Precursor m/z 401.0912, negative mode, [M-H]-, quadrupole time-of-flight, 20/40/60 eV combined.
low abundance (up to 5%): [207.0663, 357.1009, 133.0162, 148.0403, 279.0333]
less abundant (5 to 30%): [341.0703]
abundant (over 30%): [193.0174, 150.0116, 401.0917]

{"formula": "C20H19ClN2O5", "groups": "carboxylic acid, amide, methoxy, benzene ring, indole, aryl chloride", "smiles": "COc1ccc(C(CC(=O)O)NC(=O)c2[nH]c3ccccc3c2Cl)cc1OC", "name": "3-[(3-chloro-1H-indol-2-yl)formamido]-3-(3,4-dimethoxyphenyl)propanoic acid"}
